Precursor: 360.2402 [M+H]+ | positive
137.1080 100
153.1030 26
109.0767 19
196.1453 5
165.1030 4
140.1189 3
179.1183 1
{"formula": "C19H29N5O2", "smiles": "CCc1nnc(C2CCCN(C(=O)Cc3c(C)nn(CC)c3C)C2C)o1", "instrument": "Bruker timsTOF Pro 2", "collision_energy": "40 eV", "ccs": "184.3"}
